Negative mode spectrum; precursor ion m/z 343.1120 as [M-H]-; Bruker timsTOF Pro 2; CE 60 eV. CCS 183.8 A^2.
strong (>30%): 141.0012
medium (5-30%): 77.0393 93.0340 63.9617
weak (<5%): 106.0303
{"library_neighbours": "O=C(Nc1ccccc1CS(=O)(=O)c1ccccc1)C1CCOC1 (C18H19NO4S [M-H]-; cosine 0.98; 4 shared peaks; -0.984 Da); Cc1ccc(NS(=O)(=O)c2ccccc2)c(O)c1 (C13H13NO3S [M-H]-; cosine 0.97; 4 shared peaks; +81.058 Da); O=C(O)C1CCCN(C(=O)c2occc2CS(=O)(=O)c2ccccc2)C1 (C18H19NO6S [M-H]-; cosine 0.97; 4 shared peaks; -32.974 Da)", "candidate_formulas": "C18H20N2O3S (-0.5 ppm), C26H16O (-2.4 ppm), C13H23F3N2OS2 (-3.2 ppm); 81 CHNOPSFCl formulas within 10 ppm", "formula": "C18H20N2O3S", "fragments": "141.0012 C6H5O2S-, 77.0393 C6H5-, 63.9617 O2S-", "smiles": "O=C(Nc1ccccc1CS(=O)(=O)c1ccccc1)C1CCNC1"}
